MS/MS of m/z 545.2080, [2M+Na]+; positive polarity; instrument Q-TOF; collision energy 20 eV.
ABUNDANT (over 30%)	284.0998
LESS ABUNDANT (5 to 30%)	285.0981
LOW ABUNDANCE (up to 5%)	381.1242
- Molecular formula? C11H14F3N3O
